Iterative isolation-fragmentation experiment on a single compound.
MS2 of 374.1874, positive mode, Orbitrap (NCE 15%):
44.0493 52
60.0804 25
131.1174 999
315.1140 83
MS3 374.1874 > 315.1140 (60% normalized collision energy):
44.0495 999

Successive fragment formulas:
C20H25FN3O3+ -(C3H9N)-> C17H16FN2O3+
{"adduct": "[M+H]+", "formula": "C20H24FN3O3", "smiles": "C(=O)(NCCC)C(C)NC(=O)NCc1cccc(Oc2ccccc2F)c1"}
